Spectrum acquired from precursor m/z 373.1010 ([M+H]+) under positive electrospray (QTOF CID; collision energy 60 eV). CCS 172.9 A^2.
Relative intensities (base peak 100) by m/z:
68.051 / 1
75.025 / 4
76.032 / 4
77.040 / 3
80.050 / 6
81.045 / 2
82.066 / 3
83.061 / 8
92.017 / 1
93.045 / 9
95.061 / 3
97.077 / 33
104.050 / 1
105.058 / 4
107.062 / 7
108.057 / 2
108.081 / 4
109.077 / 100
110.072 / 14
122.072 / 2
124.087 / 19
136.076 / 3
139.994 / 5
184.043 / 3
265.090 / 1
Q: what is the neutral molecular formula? C14H20N4O4S2. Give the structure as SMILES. Cn1cc(CNS(=O)(=O)c2ccc(S(=O)(=O)N(C)C)cc2)c(C)n1.
